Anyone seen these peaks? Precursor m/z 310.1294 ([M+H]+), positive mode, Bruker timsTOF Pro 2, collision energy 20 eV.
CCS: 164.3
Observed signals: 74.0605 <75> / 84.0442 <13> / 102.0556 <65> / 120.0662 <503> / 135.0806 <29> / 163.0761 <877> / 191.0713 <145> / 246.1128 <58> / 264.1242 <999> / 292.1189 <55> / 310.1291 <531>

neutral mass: 309.1212
formula: C15H19NO6
rdbe: 7
groups: carboxylic acid, amide, alcohol, methoxy, benzene ring
smiles: COc1ccc2c(c1)CC(C(=O)NCC(C)(O)C(=O)O)CO2
